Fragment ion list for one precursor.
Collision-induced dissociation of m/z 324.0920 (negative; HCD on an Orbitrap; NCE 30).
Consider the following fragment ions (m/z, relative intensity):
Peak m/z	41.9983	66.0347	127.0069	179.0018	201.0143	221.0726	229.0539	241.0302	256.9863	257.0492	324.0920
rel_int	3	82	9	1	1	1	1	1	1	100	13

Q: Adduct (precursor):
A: [M-H]-
Q: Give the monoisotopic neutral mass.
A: 325.0982
Q: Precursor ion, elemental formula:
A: C18H15ClN3O-
Q: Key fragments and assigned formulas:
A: 257.0492 C14H10ClN2O-; 127.0069 C5H4ClN2-; 66.0347 C4H4N-
Q: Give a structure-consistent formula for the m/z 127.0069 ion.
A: C5H4ClN2-
Q: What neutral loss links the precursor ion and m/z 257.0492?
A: C4H5N
Q: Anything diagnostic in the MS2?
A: 41.9983 = cyanate
Q: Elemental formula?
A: C18H16ClN3O
Q: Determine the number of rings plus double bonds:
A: 12
Q: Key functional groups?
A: amide; benzene ring; pyridine; aryl chloride
Q: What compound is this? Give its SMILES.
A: O=C(CC(c1ccccc1)n1cccc1)Nc1ccc(Cl)cn1
